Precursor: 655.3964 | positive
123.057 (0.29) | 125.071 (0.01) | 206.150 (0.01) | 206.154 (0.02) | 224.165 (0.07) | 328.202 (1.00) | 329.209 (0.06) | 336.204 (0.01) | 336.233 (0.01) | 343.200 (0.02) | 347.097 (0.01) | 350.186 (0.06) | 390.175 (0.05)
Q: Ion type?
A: [2M+H]+
Q: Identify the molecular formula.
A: C19H25N3O2
Q: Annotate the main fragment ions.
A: 328.202 C19H26N3O2+; 123.057 C6H7N2O+
Q: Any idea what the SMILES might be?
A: COc1ccccc1CC1CCN(C(=O)c2n[nH]c(C)c2C)CC1
Q: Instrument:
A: Bruker timsTOF Pro 2
Q: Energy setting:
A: stepped 20/40/60 eV
Q: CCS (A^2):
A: 263.8
